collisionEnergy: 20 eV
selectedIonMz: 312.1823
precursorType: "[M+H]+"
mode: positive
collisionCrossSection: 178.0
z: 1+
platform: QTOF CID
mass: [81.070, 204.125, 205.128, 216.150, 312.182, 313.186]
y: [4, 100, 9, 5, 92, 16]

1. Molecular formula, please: C17H21N5O
2. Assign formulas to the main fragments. 216.150 C13H18N3+; 204.125 C10H14N5+; 81.070 C6H9+
3. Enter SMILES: CC(C)c1cc(NC(=O)C2CC=CCC2)n(-c2ncccn2)n1
